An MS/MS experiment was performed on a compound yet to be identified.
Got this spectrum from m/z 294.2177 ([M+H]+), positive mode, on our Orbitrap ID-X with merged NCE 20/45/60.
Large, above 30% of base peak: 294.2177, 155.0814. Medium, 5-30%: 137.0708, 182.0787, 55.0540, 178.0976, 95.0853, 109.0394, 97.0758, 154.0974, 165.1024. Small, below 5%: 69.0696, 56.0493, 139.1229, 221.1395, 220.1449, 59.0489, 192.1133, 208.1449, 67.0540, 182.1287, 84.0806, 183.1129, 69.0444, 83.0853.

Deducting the [M+H]+ adduct from the precursor gives 294.2177 - 1.0073 = 293.2104 Da.
Filtering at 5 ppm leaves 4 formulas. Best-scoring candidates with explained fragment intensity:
C16H27N3O2 +0.3 ppm, 91%
C9H27N9S -2.0 ppm, 27%
C11H28ClN7 +3.2 ppm, 36%
Unlike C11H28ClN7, C16H27N3O2 can explain m/z 154.0974, namely as C7H12N3O+.
Top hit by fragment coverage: C16H27N3O2 [+0.3 ppm, RDBE 5]
What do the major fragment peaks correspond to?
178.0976 C9H12N3O+, loss of C7H16O
137.0708 C7H9N2O+, loss of C9H19NO
97.0758 C5H9N2+, loss of C11H19NO2
95.0853 C7H11+, loss of C9H17N3O2
55.0540 C4H7+, loss of C12H21N3O2
Result: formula C16H27N3O2, SMILES CCn1nc(C(C)C)cc1C(=O)NC1CCOC(C)(C)C1
